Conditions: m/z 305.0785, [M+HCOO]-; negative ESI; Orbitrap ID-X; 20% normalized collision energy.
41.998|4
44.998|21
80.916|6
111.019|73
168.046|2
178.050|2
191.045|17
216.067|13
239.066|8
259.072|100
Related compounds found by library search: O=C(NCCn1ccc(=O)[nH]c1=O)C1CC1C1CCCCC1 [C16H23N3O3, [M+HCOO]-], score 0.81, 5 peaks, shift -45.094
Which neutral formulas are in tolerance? C8H15F3N2O2S (-1.3 ppm), C10H13FN2O5 (-2.1 ppm), C10H16ClF3O2 (+4.6 ppm); 14 CHNOPSFCl formulas within 5 ppm
Neutral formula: C10H13FN2O5
Which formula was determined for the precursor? C11H14FN2O7-
Formula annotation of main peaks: 259.072 C10H12FN2O5-; 239.066 C10H11N2O5-; 111.019 C4H3N2O2-
Assign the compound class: Pyrimidine nucleosides / Pyrimidine 2-deoxyribonucleosides
SMILES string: CC1(F)C(O)C(CO)OC1n1ccc(=O)[nH]c1=O
